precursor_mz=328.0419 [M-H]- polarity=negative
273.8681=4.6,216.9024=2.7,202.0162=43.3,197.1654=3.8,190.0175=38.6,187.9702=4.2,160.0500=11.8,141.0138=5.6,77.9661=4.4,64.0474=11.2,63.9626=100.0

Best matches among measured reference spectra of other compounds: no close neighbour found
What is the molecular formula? C14H16ClNO4S
Determine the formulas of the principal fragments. 190.0175 C6H8NO4S-, 187.9702 C7H5ClO2S-, 77.9661 NO2S-, 63.9626 O2S-
Translate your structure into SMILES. Cc1ccc(S(=O)(=O)N2CCCC3CC32C(=O)O)c(Cl)c1
Which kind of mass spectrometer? Bruker timsTOF Pro 2
Which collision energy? 60 eV
Collision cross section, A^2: 171.5
